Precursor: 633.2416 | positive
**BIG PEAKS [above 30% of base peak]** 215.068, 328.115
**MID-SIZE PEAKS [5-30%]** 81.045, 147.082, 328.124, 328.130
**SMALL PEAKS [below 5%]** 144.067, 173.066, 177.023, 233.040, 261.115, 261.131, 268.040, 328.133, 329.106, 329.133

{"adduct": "[2M+Na]+", "neutral_mass": "305.1263", "formula": "C16H19NO5", "fragments": "328.115 C16H19NNaO5+; 147.082 C10H11O+; 144.067 C6H10NO3+", "groups": "carboxylic acid, amide, benzene ring, morpholine", "smiles": "O=C(O)C1COCCN1C(=O)COc1ccc2c(c1)CCC2", "instrument": "Bruker timsTOF Pro 2", "collision_energy": "60 eV", "ccs": "245.7"}
